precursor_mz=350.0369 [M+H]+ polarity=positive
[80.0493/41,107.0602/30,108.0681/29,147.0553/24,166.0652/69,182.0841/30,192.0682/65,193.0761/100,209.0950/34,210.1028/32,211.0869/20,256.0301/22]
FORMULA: C15H12ClN3O3S
PRECURSOR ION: C15H13ClN3O3S+
RDBE: 11
GROUPS: amide, aniline nitrogen, sulfonamide, benzene ring
SMILES: O=C(CCl)Nc1cccc(NC2=NS(=O)(=O)c3ccccc32)c1
INSTRUMENT: Orbitrap ID-X
COLLISION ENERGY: 60% (normalized)
